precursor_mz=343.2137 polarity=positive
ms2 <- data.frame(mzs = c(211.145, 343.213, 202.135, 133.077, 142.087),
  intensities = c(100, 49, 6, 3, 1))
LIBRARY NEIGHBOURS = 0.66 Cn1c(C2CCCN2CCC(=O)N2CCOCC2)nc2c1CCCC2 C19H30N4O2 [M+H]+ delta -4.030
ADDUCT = [M+H]+
CANDIDATE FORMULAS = C11H28ClFN8O (+1.6 ppm), C19H26N4O2 (+2.5 ppm), C13H28F2N4O4 (-4.2 ppm), C16H32F2O3S (+7.0 ppm); 33 CHNOPSFCl formulas within 10 ppm
FORMULA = C19H26N4O2
PRECURSOR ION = C19H27N4O2+
FRAGMENTS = 211.145 C11H19N2O2+, 202.135 C12H16N3+, 133.077 C8H9N2+
SMILES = Cn1c(C2CCCN2CCC(=O)N2CCOCC2)nc2ccccc21
NAME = 3-[2-(1-methyl-1H-1,3-benzodiazol-2-yl)pyrrolidin-1-yl]-1-(morpholin-4-yl)propan-1-one
INSTRUMENT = Bruker timsTOF Pro 2
COLLISION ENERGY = 20 eV
CCS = 183.2
